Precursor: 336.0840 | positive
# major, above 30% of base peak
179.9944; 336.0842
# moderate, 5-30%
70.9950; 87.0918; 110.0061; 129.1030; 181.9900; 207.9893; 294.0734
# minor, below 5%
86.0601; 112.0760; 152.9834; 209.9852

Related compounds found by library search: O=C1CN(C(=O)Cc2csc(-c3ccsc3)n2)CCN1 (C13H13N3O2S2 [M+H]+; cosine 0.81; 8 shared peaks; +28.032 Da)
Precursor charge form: [M+H]+
Candidate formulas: C15H17N3O2S2 (+1.5 ppm), C17H18ClNO2S (+6.1 ppm), C15H9F4N5 (-8.0 ppm), C12H18ClF4NOS (+10.0 ppm); 86 CHNOPSFCl formulas within 10 ppm
Predicted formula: C15H17N3O2S2
Main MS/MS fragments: 207.9893 C9H6NOS2+; 179.9944 C8H6NS2+; 87.0918 C4H11N2+
Contained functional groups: amide; piperazine; thiophene; thiazole
Inferred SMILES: CC(=O)N1CCN(C(=O)Cc2csc(-c3ccsc3)n2)CC1
So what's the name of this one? 1-(4-acetylpiperazin-1-yl)-2-[2-(thiophen-3-yl)-1,3-thiazol-4-yl]ethan-1-one
MS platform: Bruker timsTOF Pro 2
Energy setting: 20/40/60 eV combined
Collision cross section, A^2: 168.1
